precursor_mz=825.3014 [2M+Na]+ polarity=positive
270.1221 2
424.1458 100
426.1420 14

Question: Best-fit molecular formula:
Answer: C16H27N5O3S2
Question: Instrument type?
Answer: Bruker timsTOF Pro 2
Question: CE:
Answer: 20/40/60 eV combined
Question: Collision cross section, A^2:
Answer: 273.1
